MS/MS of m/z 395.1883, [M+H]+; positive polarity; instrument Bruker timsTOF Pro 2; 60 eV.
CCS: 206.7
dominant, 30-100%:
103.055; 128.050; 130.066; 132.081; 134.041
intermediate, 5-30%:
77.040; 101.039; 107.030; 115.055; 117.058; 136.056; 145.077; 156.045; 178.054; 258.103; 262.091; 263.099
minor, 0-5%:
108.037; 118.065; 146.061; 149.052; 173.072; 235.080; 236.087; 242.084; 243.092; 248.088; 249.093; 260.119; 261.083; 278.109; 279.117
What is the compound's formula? C22H23FN4O2
Resolved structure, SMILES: CC(=O)N1Cc2ccccc2CC1c1nc(-c2ccc(F)c(CN(C)C)c2)no1
